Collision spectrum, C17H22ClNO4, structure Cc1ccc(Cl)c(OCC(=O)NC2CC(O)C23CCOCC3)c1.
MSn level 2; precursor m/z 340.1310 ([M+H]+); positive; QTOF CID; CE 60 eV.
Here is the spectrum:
155.0261 = 11 "C8H8ClO+", 127.0310 = 15 "C7H8Cl+", 125.0157 = 64 "C7H6Cl+", 120.0572 = 17, 119.0497 = 10 "C8H7O+", 108.0802 = 5 "C7H10N+", 105.0702 = 18 "C8H9+", 103.0551 = 10 "C8H7+", 99.0002 = 14 "C5H4Cl+", 95.0858 = 6 "C7H11+", 93.0701 = 13 "C7H9+", 91.0546 = 100 "C7H7+", 89.0389 = 27 "C7H5+", 82.0650 = 6 "C5H8N+", 81.0701 = 5 "C6H9+", 79.0542 = 25 "C6H7+", 77.0386 = 44 "C6H5+", 67.0540 = 5 "C5H7+", 65.0385 = 7 "C5H5+"
Collision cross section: 177.4
